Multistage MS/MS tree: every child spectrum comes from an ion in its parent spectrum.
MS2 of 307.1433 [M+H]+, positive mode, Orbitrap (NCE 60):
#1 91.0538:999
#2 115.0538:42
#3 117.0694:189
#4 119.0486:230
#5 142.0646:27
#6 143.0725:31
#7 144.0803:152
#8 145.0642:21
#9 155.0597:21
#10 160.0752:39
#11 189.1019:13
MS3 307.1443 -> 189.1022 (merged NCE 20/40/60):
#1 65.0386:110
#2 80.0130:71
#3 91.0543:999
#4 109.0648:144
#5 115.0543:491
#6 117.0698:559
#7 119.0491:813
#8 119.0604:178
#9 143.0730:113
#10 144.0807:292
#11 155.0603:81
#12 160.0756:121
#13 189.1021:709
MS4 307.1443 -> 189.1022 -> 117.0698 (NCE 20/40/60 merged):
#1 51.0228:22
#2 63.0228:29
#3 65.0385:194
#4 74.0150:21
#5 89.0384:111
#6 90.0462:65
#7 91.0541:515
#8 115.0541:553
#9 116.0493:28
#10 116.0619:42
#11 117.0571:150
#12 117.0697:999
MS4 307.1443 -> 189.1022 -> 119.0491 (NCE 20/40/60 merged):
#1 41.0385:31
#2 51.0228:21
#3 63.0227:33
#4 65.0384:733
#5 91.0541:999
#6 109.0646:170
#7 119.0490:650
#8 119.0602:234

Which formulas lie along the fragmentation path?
C19H19N2O2+ -(C8H6O)-> C11H13N2O+ -(C3H6N2)-> C8H7O+
formula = C19H18N2O2
smiles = Cc1ccc(-c2cc(CNC(=O)Cc3ccccc3)no2)cc1
